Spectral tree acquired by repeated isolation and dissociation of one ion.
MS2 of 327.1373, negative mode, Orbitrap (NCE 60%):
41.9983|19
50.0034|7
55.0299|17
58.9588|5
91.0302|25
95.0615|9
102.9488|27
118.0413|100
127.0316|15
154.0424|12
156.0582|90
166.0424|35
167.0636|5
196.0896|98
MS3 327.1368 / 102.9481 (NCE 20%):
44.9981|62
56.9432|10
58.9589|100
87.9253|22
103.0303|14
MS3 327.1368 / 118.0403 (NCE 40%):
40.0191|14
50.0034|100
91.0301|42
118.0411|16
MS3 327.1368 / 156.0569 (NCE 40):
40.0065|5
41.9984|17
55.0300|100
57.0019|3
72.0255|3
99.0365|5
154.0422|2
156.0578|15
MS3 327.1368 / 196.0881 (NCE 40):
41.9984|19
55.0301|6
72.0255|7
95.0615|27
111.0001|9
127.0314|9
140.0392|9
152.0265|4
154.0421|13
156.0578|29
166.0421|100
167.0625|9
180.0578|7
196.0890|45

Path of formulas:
C16H16FN6O-, minus C10H12FN3O gives C6H4N3-
C16H16FN6O-, minus C7H10FN3O gives C9H6N3-
Question: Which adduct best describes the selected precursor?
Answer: [M-H]-
Question: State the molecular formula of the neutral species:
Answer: C16H17FN6O
Question: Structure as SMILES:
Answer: Cc1nc(N(C)CC2CN(c3ccc(C#N)cn3)C2)[nH]c(=O)c1F
